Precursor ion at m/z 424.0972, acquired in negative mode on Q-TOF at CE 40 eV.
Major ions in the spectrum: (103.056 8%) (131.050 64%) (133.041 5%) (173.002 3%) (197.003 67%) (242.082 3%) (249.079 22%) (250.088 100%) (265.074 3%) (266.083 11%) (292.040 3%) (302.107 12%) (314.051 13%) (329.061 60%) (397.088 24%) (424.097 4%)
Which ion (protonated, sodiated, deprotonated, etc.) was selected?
[M-H]-
Molecule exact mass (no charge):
425.1045
Which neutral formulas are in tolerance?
C21H19N3O5S (-0.2 ppm), C29H15NO3 (-1.7 ppm), C14H25Cl2F3N3O2P (+7.3 ppm); 225 CHNOPSFCl formulas within 10 ppm
Suggest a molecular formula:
C21H19N3O5S
Identify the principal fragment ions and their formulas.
329.061 C16H13N2O4S-, 314.051 C16H12NO4S-, 250.088 C16H12NO2-, 197.003 C7H5N2O3S-, 131.050 C9H7O-, 103.056 C8H7-
Single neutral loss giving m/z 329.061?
C5H5NO
Inferred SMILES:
c1cccc2oc(C(=O)Nc3ccc(S(=O)(=O)Nc4onc(C)c4C)cc3)c(C)c12
